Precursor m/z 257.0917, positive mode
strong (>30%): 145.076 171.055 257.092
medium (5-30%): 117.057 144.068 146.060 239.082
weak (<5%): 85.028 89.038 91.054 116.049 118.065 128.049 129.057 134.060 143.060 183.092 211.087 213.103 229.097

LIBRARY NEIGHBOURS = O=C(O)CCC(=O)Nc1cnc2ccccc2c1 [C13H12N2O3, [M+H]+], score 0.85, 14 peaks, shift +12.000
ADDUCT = [M+H]+
FORMULA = C14H12N2O3
NEUTRAL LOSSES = H2O (water) to 239.082, CO2 (carbon dioxide) to 213.103
SMILES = O=C(O)C1CC1C(=O)Nc1ccc2ncccc2c1
INSTRUMENT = Orbitrap ID-X, MSn scans merged into one pseudo-MS2
COLLISION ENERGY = merged NCE 20/40/45/60
